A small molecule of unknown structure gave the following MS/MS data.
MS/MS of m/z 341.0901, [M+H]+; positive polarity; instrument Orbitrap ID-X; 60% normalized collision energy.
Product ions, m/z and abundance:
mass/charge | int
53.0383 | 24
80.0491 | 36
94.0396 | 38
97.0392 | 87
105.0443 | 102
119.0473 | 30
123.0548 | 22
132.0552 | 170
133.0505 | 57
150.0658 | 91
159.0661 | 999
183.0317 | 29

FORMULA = C16H13ClN6O
SMILES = CN(c1nc2cc(Cl)ccc2o1)C1CN(c2nccnc2C#N)C1
